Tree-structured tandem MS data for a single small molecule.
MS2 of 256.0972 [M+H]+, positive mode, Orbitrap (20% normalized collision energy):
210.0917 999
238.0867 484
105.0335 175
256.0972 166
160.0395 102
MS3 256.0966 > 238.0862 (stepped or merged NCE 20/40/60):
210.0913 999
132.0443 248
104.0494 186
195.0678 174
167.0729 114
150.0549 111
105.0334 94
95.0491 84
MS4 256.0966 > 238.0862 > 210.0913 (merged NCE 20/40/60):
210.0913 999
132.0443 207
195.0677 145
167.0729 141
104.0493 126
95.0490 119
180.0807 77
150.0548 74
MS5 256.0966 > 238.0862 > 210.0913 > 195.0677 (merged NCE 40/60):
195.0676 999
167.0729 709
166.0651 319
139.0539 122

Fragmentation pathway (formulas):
C15H14NO3+ -(H2O)-> C15H12NO2+ -(CO)-> C14H12NO+ -(CH3)-> C13H9NO+
Question: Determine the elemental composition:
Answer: C15H13NO3
Question: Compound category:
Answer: Benzenoids > Benzene and substituted derivatives > Benzophenones
Question: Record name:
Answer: Amfenac
Question: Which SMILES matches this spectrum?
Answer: c1ccc(C(=O)c2cccc(CC(=O)O)c2N)cc1
